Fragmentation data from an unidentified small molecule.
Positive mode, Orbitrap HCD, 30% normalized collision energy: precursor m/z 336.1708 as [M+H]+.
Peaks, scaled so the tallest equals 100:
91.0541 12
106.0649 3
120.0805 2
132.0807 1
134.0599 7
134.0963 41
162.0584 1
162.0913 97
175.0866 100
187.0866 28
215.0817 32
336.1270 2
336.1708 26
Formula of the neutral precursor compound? C20H21N3O2
Translate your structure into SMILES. CCc1nc(OCC(=O)N(CC)c2ccccc2)c2ccccc2n1
